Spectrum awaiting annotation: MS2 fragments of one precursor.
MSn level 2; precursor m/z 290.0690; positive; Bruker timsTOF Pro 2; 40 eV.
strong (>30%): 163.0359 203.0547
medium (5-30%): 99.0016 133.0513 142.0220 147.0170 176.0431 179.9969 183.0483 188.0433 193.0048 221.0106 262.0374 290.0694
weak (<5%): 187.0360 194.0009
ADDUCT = [M+H]+
FORMULA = C10H10F3N5S
GROUPS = pyrimidine, trifluoromethyl
SMILES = c1(Sc2nnc(C)n2CC)nccc(C(F)(F)F)n1
NAME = 2-[(4-ethyl-5-methyl-4H-1,2,4-triazol-3-yl)sulfanyl]-4-(trifluoromethyl)pyrimidine
